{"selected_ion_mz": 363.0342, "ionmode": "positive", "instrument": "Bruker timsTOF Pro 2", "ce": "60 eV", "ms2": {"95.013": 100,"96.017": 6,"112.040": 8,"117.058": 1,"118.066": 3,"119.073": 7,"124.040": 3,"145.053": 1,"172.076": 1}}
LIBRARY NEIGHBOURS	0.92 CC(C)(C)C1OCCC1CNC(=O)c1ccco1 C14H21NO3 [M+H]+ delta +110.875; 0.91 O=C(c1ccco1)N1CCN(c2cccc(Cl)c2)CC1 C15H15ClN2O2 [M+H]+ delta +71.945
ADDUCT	[M+H]+
FORMULA	C16H15BrN2O3
FRAGMENTS	124.040 C6H6NO2+, 119.073 C8H9N+, 112.040 C5H6NO2+, 95.013 C5H3O2+
SMILES	O=C(NCCC(=O)N1CCc2ccc(Br)cc21)c1ccco1
